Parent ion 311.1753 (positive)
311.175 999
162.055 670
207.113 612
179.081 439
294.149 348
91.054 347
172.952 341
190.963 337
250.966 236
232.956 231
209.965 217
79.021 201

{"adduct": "[M+H-H2O]+", "candidate_formulas": "C19H24N2O3 (-0.3 ppm), C9H22F2N8O3 (+0.9 ppm), C11H26ClFN6O2 (-1.2 ppm), C13H30Cl2N4O (-3.3 ppm); 17 CHNOPSFCl formulas within 5 ppm", "formula": "C19H24N2O3", "fragments": "207.113 C11H15N2O2+; 179.081 C9H11N2O2+; 162.055 C9H8NO2+", "diagnostic_ions": "91.054 = benzyl/tropylium", "class": "Benzenoids > Benzene and substituted derivatives > Benzoic acids and derivatives", "smiles": "C(N)(=O)c1cc(C(O)CNC(C)CCc2ccccc2)ccc1O", "name": "labetalol", "instrument": "Orbitrap ID-X", "collision_energy": "NCE 20%"}
